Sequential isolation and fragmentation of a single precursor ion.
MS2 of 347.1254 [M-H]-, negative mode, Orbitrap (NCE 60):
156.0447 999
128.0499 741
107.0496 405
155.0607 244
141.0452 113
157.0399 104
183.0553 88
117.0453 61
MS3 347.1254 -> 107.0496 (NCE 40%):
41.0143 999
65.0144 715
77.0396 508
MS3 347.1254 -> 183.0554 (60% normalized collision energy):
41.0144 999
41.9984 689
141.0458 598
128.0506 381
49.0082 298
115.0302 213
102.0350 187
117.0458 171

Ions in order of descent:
C18H15N6O2- -(C11H8N6O)-> C7H7O-
C18H15N6O2- -(C7H8N4O)-> C11H7N2O-
{"formula": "C18H16N6O2", "smiles": "CC1=C(C(=O)OCc2ccccc2)C(c2ccccn2)n2nnnc2N1"}
